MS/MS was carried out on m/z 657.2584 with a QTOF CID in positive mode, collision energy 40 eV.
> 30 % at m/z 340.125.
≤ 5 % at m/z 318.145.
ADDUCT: [2M+Na]+
NEUTRAL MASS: 317.1351
FORMULA: C14H18F3N3O2
